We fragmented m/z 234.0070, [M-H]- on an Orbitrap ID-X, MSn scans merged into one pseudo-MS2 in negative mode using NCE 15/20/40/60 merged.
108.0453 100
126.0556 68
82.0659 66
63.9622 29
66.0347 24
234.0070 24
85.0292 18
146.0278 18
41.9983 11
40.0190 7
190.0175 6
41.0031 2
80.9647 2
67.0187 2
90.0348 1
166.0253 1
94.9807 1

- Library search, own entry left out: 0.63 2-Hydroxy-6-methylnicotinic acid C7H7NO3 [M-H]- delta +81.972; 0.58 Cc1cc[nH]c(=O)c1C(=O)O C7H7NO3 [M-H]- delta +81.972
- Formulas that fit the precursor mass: C7H10Cl2F3N (+0.2 ppm), C5H11F2NO3S2 (-2.4 ppm), C7H9NO6S (-3.3 ppm); 9 CHNOPSFCl formulas within 5 ppm
- Chemical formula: C7H9NO6S
- Which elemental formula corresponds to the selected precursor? C7H8NO6S-
- Identify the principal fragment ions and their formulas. 126.0556 C6H8NO2-, 108.0453 C6H6NO-, 82.0659 C5H8N-, 66.0347 C4H4N-, 63.9622 O2S-
- Resolved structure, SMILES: NC1(C(=O)O)CS(=O)(=O)C2C(C(=O)O)C21
